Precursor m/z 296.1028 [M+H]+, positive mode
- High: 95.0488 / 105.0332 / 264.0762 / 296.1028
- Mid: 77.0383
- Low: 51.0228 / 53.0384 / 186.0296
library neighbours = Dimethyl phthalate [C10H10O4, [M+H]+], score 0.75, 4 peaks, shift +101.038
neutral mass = 295.0957
candidate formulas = C16H13N3O3 (-0.6 ppm), C9H19ClN5O2P (-3.3 ppm), C11H16F3N3OS (-3.7 ppm); 19 CHNOPSFCl formulas within 5 ppm
formula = C16H13N3O3
name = mebendazole
smiles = COC(=O)Nc1nc2ccc(C(=O)c3ccccc3)cc2[nH]1
instrument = Orbitrap ID-X, MSn scans merged into one pseudo-MS2
collision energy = stepped or merged NCE 20/30/40/60
